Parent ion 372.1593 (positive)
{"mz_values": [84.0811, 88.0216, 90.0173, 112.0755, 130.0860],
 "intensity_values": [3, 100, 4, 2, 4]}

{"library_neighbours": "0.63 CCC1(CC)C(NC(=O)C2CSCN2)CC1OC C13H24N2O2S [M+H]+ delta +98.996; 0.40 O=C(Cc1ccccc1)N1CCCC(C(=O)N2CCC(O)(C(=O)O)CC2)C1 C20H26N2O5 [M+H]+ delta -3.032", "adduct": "[M+H]+", "formula": "C16H25N3O5S", "rdbe": "6", "smiles": "CCC(=O)N1CSCC1C(=O)N(C)CC(=O)N1CCCC(C(=O)O)C1", "instrument": "Bruker timsTOF Pro 2", "collision_energy": "60 eV", "ccs": "183.5"}
